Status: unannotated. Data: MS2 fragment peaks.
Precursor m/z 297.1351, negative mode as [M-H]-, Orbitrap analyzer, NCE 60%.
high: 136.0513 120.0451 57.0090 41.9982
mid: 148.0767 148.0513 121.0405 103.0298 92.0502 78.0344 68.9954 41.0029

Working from [M-H]-: M = 297.1351 + 1.0073 = 298.1424 Da.
Formula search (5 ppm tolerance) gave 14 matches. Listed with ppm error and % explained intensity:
C16H18N4O2 -2.0 ppm, 96%
C11H18F4N4O +2.4 ppm, 50%
C8H20ClFN8O -3.0 ppm, 45%
C9H15FN10O +3.2 ppm, 96%
Parsimony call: C16H18N4O2 (-2.0 ppm, RDBE 10) beats C9H15FN10O, which covers the fragments equally but needs more heteroatom kinds.
Which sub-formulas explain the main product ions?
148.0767 C9H10NO-, loss of C7H7N3O
148.0513 C7H6N3O-, loss of C9H11NO
136.0513 C6H6N3O-, loss of C10H11NO
121.0405 C6H5N2O-, loss of C10H12N2O
103.0298 C6H3N2-, loss of C10H14N2O2
78.0344 C5H4N-, loss of C11H13N3O2
57.0090 CHN2O-, loss of C15H16N2O
41.9982 CNO-, loss of C15H17N3O; cyanate
41.0029 C2HO-, loss of C14H16N4O
Fragment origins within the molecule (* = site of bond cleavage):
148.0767 *CC(=O)NCc1ccccc1
148.0513 *CNNC(=O)c1ccncc1
136.0513 *NNC(=O)c1ccncc1
121.0405 *NC(=O)c1ccncc1
Top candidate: Nialamide, C16H18N4O2, SMILES O=C(CCNNC(=O)c1ccncc1)NCc1ccccc1
Chemotaxonomic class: Pyridinecarboxylic acids and derivatives
